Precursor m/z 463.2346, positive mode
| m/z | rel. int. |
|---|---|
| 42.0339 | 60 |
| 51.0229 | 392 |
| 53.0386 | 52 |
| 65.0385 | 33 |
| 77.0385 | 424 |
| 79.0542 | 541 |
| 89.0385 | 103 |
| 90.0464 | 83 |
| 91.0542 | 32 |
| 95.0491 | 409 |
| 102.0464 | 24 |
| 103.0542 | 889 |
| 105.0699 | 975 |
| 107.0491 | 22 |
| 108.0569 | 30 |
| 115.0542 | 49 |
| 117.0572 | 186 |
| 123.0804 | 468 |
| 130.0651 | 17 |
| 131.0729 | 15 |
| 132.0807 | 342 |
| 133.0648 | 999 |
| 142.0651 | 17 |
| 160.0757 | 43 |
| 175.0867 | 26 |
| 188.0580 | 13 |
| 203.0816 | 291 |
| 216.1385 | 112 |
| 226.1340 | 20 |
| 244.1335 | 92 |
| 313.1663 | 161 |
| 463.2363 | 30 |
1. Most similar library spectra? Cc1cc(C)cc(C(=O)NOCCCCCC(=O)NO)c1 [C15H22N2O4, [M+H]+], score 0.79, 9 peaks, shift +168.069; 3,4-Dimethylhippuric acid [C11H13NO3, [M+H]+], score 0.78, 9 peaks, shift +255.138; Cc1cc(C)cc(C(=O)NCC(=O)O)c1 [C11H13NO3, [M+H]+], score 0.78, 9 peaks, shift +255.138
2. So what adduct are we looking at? [M+H]+
3. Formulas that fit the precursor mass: C19H35F4N2O4P (+0.6 ppm), C17H32FN8O4P (+1.1 ppm), C26H30N4O4 (+1.3 ppm), C14H33F2N8O5P (-1.4 ppm); 82 CHNOPSFCl formulas within 5 ppm
4. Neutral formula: C26H30N4O4
5. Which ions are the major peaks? 133.0648 C9H9O+; 105.0699 C8H9+; 103.0542 C8H7+; 79.0542 C6H7+; 77.0385 C6H5+
6. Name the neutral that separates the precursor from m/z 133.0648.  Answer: C17H22N4O3
7. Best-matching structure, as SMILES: Cc1cc(C)cc(C(=O)N2CCCC(C(=O)NCc3cccc(C4(C)NC(=O)NC4=O)c3)C2)c1
8. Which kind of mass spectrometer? Orbitrap ID-X, MSn scans merged into one pseudo-MS2
9. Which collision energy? stepped or merged NCE 20/30/40/60
